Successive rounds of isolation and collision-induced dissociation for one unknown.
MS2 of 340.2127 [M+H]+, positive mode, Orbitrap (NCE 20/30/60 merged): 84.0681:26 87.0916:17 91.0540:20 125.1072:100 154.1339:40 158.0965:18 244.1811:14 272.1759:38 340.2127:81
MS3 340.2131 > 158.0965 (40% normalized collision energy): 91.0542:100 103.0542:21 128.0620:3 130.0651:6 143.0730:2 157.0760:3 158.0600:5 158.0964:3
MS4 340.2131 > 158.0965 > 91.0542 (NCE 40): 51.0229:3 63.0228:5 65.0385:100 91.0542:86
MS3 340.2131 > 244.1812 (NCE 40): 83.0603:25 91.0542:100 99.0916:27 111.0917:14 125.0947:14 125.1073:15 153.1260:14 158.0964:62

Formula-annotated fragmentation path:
C19H26N5O+ -(C8H14N4O)-> C11H12N+ -(C4H5N)-> C7H7+
C19H26N5O+ -(C4H4N2O)-> C15H22N3+
Suggest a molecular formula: C19H25N5O
Report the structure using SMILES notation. c1cccc(C(C(=O)N2CCC(N3CCNCC3)C2)n2cccn2)c1
